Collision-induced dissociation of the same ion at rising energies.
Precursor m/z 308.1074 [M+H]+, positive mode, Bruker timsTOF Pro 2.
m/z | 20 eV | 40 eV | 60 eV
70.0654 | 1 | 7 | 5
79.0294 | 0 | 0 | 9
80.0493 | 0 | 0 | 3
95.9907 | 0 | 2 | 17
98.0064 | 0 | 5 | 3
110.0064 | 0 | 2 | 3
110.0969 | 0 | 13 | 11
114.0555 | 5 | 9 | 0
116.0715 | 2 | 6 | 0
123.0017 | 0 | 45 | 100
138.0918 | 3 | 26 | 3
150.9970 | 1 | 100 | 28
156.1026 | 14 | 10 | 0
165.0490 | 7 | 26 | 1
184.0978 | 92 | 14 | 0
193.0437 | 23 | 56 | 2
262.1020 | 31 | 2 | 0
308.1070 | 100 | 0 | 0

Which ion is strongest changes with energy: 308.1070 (C14H18N3O3S+) at the low end, 123.0017 (C5H3N2S+) at the high end.
Formula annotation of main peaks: 262.1020 C13H16N3OS+, 193.0437 C9H9N2OS+, 165.0490 C8H9N2S+, 156.1026 C8H14NO2+, 150.9970 C6H3N2OS+, 138.0918 C8H12NO+, 123.0017 C5H3N2S+, 110.0969 C7H12N+
What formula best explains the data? C14H17N3O3S
What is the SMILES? c1ccsc1-c1noc(CCCN2CCCC2C(=O)O)n1
